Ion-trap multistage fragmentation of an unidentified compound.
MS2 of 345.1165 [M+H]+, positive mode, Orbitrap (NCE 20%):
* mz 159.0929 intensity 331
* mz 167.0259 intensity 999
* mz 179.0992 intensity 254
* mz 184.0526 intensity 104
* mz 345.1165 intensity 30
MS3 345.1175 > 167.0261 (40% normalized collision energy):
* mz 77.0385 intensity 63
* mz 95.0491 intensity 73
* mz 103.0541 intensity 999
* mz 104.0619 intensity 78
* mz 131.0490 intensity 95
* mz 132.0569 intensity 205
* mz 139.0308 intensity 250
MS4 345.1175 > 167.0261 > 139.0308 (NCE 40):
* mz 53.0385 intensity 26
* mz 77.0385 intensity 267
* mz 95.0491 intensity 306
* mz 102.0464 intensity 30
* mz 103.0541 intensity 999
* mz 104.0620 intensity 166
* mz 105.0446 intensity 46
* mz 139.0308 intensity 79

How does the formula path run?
C16H20ClF2N2O2+ -(C7H12F2N2O)-> C9H8ClO+ -(CO)-> C8H8Cl+
FORMULA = C16H19ClF2N2O2
SMILES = O=C(NC1CCC(F)(F)CC1)NC1CCOc2c(Cl)cccc21
